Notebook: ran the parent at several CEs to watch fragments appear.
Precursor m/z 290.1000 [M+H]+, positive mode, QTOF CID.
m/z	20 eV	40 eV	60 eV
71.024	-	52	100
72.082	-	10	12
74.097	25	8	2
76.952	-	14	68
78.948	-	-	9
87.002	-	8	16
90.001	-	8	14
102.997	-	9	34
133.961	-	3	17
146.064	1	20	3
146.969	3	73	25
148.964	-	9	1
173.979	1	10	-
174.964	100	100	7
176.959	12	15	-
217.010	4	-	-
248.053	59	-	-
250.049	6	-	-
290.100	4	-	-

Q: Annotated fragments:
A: 248.053 C8H14N3O2S2+, 174.964 C4H3N2O2S2+, 146.969 C3H3N2OS2+, 146.064 C6H12NOS+, 133.961 C2H2N2OS2+, 102.997 C2H3N2OS+, 90.001 C2H4NOS+, 87.002 C2H3N2S+
Q: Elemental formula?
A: C11H19N3O2S2
Q: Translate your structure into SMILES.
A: S(CC(=O)NCC(C)C)c1nnc(OC(C)C)s1
